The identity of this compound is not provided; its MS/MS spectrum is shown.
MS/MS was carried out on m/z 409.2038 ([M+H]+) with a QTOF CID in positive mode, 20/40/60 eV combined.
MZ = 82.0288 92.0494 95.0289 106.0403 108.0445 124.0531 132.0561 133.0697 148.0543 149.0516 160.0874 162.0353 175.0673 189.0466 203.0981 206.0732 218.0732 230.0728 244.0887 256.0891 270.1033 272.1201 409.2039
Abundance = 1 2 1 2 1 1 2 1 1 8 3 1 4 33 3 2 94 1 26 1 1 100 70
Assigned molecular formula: C23H25FN4O2
What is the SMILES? c1(N2CCC(NCCOc3ccccc3)CC2)nccc(Oc2ccc(F)cc2)n1
